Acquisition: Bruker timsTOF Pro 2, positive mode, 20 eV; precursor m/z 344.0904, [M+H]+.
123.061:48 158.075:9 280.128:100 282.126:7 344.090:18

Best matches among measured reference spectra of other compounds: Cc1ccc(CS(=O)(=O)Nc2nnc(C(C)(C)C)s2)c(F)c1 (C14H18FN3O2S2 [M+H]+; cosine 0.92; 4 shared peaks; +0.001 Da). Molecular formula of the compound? C14H18FN3O2S2. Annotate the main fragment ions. 123.061 C8H8F+. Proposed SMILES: Cc1ccc(CS(=O)(=O)Nc2nnc(C(C)(C)C)s2)cc1F. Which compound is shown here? N-(5-tert-butyl-1,3,4-thiadiazol-2-yl)-1-(3-fluoro-4-methylphenyl)methanesulfonamide.
